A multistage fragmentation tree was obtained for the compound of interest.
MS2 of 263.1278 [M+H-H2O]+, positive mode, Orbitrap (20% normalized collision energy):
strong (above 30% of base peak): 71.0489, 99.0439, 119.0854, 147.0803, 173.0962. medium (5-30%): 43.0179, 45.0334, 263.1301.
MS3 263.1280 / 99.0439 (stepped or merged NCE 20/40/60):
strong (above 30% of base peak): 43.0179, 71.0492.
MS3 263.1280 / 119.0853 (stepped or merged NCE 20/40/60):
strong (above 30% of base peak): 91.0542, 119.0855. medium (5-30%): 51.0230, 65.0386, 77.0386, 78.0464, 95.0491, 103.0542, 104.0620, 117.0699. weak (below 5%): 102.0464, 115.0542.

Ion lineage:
C15H19O4+, minus C10H12O2 gives C5H7O2+
C15H19O4+, minus C6H8O4 gives C9H11+
Q: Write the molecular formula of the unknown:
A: C15H20O5
Q: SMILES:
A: C=C(CO)C12OC1C1(C)C(=CC2=O)C(O)C(O)CC1C
